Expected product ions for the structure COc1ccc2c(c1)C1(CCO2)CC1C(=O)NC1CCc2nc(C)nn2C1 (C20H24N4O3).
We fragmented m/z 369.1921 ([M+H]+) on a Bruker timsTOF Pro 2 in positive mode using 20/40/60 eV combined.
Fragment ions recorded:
S (over 30%) | 136.0874 [C7H10N3+], 369.1933 [C20H25N4O3+]
M (5 to 30%) | 110.0717 [C5H8N3+], 153.1142 [C7H13N4+], 154.0980, 161.0601 [C10H9O2+], 174.0678 [C9H8N3O+], 189.0914 [C12H13O2+], 217.0864 [C13H13O3+]
W (up to 5%) | 97.0637 [C6H9O+], 129.0703 [C10H9+], 147.0445 [C9H7O2+]
Ion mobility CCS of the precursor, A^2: 195.8
